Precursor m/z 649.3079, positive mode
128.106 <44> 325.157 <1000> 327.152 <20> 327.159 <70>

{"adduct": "[2M+H]+", "formula": "C16H24N2O3S", "precursor_ion": "C32H49N4O6S2+", "fragments": "325.157 C16H25N2O3S+; 128.106 C7H14NO+", "smiles": "CC(NC(=O)CC(C)C1CC1)c1ccccc1NS(C)(=O)=O", "instrument": "Bruker timsTOF Pro 2", "collision_energy": "20 eV", "ccs": "247.2"}
